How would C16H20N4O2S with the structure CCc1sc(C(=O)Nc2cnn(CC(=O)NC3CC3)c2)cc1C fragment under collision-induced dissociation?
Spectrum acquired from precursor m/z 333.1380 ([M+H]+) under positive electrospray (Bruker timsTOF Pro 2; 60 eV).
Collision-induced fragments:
79.0547 2
81.0706 3
91.0546 17
97.0111 4 C5H5S+
110.0188 23 C6H6S+
125.0421 5 C7H9S+
138.0138 20
153.0372 100 C8H9OS+
177.0482 6
205.0435 10 C10H9N2OS+
